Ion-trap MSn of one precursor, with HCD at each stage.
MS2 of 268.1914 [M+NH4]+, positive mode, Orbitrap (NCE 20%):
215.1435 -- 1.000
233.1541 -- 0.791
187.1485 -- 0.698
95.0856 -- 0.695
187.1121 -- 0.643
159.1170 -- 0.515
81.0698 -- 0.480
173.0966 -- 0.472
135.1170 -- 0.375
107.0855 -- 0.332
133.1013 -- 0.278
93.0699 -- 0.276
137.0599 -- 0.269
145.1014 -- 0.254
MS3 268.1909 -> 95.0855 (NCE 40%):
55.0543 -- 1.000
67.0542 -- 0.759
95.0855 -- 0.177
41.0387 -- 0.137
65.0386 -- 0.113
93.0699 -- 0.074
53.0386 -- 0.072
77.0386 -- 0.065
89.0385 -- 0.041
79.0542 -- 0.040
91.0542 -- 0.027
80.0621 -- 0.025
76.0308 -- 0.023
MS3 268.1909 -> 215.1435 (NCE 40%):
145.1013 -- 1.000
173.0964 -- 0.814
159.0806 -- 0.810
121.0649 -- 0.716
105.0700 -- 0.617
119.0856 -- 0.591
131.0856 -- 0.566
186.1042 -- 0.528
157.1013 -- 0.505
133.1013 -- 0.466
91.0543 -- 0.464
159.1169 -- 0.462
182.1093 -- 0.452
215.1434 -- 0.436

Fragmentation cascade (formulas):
C15H26NO3+ -(C8H15NO3)-> C7H11+
C15H26NO3+ -(H7NO2)-> C15H19O+
Assigned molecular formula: C15H22O3. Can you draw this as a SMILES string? C=CC(C)(O)CCC=C(C)C1CC=C(C)C(=O)O1.
